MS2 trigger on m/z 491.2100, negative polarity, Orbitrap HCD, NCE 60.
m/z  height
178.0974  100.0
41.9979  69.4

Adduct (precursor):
[M-H]-
Which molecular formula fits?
C27H29FN4O4
Product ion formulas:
41.9979 CNO-
Precursor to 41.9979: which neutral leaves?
C26H28FN3O3
Annotation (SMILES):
COc1cc2c(cc1OC)C(c1ccc(F)cc1)N(C(=O)NC(C)C(=O)NCc1ccccn1)CC2
